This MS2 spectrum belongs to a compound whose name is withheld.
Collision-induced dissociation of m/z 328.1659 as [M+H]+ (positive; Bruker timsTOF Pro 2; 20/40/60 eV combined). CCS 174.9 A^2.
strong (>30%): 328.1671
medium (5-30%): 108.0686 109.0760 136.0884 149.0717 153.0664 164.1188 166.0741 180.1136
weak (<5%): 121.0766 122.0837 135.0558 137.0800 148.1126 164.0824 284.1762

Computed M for [M+H]+: 328.1659 - 1.0073 = 327.1586
37 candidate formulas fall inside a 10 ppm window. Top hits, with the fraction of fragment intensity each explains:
C18H21N3O3 +1.0 ppm, 97%
C15H22FN3O4 -2.5 ppm, 94%
C11H18FN9O2 +5.7 ppm, 96%
Fragment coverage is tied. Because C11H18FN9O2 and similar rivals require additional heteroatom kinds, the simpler C18H21N3O3 is chosen (+1.0 ppm; RDBE 10).
Assigned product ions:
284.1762 C17H22N3O+, loss of carbon dioxide (CO2)
180.1136 C9H14N3O+, loss of C9H8O2
164.1188 C9H14N3+, loss of C9H8O3
164.0824 C8H10N3O+, loss of C10H12O2
149.0717 C8H9N2O+, loss of C10H13NO2
136.0884 C7H10N3+, loss of C11H12O3
135.0558 C7H7N2O+, loss of C11H15NO2
109.0760 C6H9N2+, loss of C12H13NO3
108.0686 C6H8N2+, loss of C12H14NO3
Explained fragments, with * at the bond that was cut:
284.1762 *C(Cc1ccccc1)N(CC)C(=O)c1cnc2n1CCC2
180.1136 *N(CC)C(=O)c1cnc2n1CCC2
164.0824 *CN(*)C(=O)c1cnc2n1CCC2
135.0558 *C(=O)c1cnc2n1CCC2
Solution: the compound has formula C18H21N3O3 and SMILES CCN(C(=O)c1cnc2n1CCC2)C(Cc1ccccc1)C(=O)O.
